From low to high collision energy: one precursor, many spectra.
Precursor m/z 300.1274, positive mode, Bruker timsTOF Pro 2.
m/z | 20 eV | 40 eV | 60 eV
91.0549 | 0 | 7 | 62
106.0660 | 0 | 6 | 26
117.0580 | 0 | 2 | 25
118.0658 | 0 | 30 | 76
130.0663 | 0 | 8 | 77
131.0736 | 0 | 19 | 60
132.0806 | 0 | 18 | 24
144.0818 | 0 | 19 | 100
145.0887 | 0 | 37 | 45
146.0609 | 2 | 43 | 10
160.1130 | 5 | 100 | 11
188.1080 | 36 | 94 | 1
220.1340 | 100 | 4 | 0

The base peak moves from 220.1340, C13H18NO2+, at the lowest energy to 144.0818, C10H10N+, at the highest.
- Selected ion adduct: [M+H]+
- Formula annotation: C14H21NO4S
- In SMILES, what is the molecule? COC(=O)CC(C)CNc1ccccc1CS(C)(=O)=O
